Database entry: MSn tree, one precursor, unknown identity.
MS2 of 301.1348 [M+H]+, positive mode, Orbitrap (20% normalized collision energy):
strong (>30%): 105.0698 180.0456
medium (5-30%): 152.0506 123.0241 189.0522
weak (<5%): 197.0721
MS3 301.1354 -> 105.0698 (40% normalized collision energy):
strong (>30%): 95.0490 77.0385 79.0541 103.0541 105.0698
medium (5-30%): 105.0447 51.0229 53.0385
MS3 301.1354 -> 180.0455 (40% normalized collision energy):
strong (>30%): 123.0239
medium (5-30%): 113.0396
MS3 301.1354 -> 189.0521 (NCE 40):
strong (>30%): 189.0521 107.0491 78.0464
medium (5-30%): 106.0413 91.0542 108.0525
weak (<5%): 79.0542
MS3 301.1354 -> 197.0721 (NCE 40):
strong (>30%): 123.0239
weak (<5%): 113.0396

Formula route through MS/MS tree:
C17H18FN2O2+ -(C9H9FN2O2)-> C8H9+
C17H18FN2O2+ -(C8H11N)-> C9H7FNO2+
C17H18FN2O2+ -(C8H8)-> C9H10FN2O2+
Q: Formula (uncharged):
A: C17H17FN2O2
Q: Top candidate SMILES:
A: CC(NC(=O)CNC(=O)c1cccc(F)c1)c1ccccc1
